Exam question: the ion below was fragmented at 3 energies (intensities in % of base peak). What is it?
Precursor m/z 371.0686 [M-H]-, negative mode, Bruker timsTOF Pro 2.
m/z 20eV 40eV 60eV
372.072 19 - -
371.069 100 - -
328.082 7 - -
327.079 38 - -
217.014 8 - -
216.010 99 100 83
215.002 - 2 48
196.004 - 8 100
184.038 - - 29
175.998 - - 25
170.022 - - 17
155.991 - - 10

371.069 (C16H14F3N2O3S-) rules the low-energy spectrum, and 196.004 (C9H4F2NS-) rules the high-energy one.
{"fragments": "327.079 C15H14F3N2OS-, 196.004 C9H4F2NS-, 175.998 C9H3FNS-", "formula": "C16H15F3N2O3S", "smiles": "Cc1c(C(=O)N2CCCC(C(=O)O)C2)sc2nc(C(F)(F)F)ccc12"}
